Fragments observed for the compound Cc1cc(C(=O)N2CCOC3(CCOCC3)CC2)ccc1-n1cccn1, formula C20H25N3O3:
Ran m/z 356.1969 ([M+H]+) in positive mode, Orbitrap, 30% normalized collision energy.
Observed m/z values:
185.071 (100)
246.124 (6)
258.124 (6)
229.097 (3)
356.196 (3)
